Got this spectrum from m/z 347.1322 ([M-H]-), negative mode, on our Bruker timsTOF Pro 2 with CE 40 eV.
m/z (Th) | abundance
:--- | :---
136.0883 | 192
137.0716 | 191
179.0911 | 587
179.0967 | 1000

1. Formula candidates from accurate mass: C17H18F2N4O2 (-0.9 ppm), C20H25FS2 (+3.7 ppm), C12H27ClFN2O4P (+4.0 ppm); 73 CHNOPSFCl formulas within 10 ppm
2. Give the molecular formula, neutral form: C17H18F2N4O2
3. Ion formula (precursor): C17H17F2N4O2-
4. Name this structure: 1-[3-(2-amino-6-hydroxypyrimidin-4-yl)pyrrolidin-1-yl]-3-(2,3-difluorophenyl)propan-1-one
5. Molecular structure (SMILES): Nc1nc(O)cc(C2CCN(C(=O)CCc3cccc(F)c3F)C2)n1
